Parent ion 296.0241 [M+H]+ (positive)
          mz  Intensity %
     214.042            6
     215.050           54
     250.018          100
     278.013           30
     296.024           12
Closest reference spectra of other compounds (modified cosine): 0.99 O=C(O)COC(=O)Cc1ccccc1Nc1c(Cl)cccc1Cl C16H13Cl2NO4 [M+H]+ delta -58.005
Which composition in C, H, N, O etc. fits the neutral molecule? C14H11Cl2NO2
Key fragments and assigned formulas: 278.013 C14H10Cl2NO+, 250.018 C13H10Cl2N+, 215.050 C13H10ClN+, 214.042 C13H9ClN+
From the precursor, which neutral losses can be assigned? H2O (water) to 278.013, CH2O2 (formic acid (or H2O + CO)) to 250.018
Superclass/class: Benzenoids > Benzene and substituted derivatives > Halobenzenes
SMILES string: O=C(O)Cc1ccccc1Nc1c(Cl)cccc1Cl
What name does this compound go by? diclofenac
Which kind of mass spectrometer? Orbitrap ID-X
CE: NCE 15
